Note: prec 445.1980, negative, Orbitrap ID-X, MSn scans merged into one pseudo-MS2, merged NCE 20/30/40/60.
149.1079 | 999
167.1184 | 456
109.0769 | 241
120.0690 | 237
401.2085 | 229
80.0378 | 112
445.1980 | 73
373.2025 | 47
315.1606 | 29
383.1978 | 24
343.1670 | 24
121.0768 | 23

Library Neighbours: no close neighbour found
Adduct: [M-H]-
Formula: C24H26N6O3
Class: Benzenoids > Benzene and substituted derivatives > Biphenyls and derivatives
Smiles: CCCc1nc(C(C)(C)O)c(C(=O)O)n1Cc1ccc(-c2ccccc2-c2nn[nH]n2)cc1
Name: Olmesartan
